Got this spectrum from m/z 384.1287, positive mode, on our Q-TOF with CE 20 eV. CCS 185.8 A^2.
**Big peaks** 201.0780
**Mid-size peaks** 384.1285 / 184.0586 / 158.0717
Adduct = [M+H]+
Formula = C16H16F3N5O3
Smiles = C1(C(F)(F)F)CN(C(=O)NCc2ncnn2-c2ccccc2)CC1C(=O)O
